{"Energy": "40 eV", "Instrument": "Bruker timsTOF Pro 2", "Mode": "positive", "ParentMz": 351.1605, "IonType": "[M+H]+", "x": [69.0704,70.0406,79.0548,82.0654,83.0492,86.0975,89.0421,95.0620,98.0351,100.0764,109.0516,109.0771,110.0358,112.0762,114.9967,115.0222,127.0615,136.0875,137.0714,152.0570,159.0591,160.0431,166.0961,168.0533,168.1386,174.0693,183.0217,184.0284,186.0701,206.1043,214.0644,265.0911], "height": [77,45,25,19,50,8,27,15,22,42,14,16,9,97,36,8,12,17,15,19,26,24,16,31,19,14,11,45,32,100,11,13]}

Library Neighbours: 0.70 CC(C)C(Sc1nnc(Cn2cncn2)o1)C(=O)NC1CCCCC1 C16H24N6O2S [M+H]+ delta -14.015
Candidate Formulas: C15H22N6O2S (+2.1 ppm), C10H22F4N6OS (+5.8 ppm), C12H24Cl2N8 (+8.9 ppm), C11H26Cl2F2N6 (-9.1 ppm); 67 CHNOPSFCl formulas within 10 ppm
Formula: C15H22N6O2S
Precursor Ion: C15H23N6O2S+
Smiles: c1ncn(Cc2nnc(SC(C(=O)NC3CCCC3)C(C)C)o2)n1
